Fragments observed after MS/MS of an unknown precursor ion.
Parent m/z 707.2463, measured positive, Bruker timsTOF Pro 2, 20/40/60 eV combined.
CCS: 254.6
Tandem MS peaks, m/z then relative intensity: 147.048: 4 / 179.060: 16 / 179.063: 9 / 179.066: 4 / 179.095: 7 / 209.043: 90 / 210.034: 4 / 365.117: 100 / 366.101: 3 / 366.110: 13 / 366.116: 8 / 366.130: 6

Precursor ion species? [2M+Na]+. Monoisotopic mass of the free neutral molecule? 342.1263. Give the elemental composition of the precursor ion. C32H36N12NaO2S2+. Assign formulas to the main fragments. 209.043 C9H6N4NaO+. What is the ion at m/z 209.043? C9H6N4NaO+. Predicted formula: C16H18N6OS. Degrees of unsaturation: 11. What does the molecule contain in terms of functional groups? urea; pyridine; pyrazole; thiazole. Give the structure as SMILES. Cc1cnc(C(C)CNC(=O)Nc2ccc(-n3cccn3)nc2)s1.
